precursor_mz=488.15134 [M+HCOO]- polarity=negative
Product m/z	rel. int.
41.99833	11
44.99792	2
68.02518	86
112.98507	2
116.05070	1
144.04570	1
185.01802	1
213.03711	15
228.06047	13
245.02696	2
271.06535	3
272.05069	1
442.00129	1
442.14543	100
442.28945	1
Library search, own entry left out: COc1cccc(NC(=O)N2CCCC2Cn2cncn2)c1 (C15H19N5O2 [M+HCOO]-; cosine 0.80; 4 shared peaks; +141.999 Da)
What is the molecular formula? C23H21N7OS
Which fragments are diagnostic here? 41.99833 = cyanate
Best-matching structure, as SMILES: Cc1nn(C)c2nc(-c3cccs3)cc(C(=O)NCc3ccccc3Cn3cncn3)c12
Instrument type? Orbitrap ID-X
Collision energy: merged NCE 15/20/60
